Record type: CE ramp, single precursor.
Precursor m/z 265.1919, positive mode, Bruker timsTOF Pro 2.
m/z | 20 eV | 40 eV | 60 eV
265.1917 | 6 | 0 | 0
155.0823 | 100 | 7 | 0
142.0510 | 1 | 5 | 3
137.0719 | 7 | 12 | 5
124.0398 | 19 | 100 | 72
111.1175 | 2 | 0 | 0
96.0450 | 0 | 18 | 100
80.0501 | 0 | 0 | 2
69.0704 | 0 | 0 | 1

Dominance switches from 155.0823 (C7H11N2O2+) to 96.0450 (C5H6NO+) across the collision energy range.
adduct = [M+H]+
formula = C15H24N2O2
smiles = CCc1nc(C(=O)N(C)C2CCC(CC)CC2)co1
